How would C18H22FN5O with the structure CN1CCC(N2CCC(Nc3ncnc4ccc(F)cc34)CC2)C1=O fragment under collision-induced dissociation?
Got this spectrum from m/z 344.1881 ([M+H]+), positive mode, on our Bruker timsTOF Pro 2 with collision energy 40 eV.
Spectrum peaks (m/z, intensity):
# >30%
110.097 [C7H12N+] 127.087 [C6H11N2O+] 181.134 [C10H17N2O+]
# 5-30%
99.092 [C5H11N2+] 164.063 [C8H7FN3+] 179.119 [C10H15N2O+]
# <5%
82.065 [C5H8N+] 83.073 [C5H9N+]
CCS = 178.2
